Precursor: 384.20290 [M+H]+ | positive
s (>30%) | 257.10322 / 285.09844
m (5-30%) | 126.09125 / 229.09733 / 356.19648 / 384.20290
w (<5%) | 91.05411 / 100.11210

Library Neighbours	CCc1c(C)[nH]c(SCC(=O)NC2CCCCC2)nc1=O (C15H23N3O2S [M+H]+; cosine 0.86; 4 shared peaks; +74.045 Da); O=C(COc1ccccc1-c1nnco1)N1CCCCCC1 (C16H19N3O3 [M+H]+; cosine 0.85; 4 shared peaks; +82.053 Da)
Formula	C20H25N5O3
Groups	carboxylic acid; amide; pyridine; piperidine
Name	5-{4-[2-cyclopropyl-3-(3-methylpiperidin-1-yl)-3-oxopropyl]-1H-1,2,3-triazol-1-yl}pyridine-3-carboxylic acid
Smiles	CC1CCCN(C(=O)C(Cc2cn(-c3cncc(C(=O)O)c3)nn2)C2CC2)C1
Instrument	Orbitrap ID-X
Collision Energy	NCE 20
